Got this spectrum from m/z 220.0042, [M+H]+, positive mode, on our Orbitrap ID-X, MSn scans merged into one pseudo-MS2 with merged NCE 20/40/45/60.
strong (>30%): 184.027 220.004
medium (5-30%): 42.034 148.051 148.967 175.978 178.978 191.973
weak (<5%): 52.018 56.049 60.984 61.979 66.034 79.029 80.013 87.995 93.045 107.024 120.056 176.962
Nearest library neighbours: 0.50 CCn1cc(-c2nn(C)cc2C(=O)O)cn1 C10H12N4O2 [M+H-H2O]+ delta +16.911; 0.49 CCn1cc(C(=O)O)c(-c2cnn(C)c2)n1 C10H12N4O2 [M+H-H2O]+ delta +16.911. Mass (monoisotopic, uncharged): 218.9966. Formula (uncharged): C7H7Cl2N3O. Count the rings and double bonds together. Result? 5. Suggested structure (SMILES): CN1CCOc2c(Cl)nnc(Cl)c21. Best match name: 5,8-DICHLORO-3,4-DIHYDRO-4-METHYL-2H-PYRIDAZINO[4,5-B][1,4]OXAZINE.
